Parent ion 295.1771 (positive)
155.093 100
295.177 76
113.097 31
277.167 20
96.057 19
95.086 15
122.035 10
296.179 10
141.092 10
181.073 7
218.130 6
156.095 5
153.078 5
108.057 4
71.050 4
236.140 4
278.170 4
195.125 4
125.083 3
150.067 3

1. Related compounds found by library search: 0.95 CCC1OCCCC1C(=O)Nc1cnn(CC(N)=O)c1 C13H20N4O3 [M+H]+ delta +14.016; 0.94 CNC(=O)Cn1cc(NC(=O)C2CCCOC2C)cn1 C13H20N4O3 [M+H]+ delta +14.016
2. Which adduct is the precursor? [M+H]+
3. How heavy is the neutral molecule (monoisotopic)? 294.1692
4. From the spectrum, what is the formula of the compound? C14H22N4O3
5. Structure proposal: CCC1OCCCC1C(=O)Nc1cnn(CC(=O)NC)c1
6. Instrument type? Bruker timsTOF Pro 2
7. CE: 20/40/60 eV combined
8. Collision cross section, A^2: 176.3
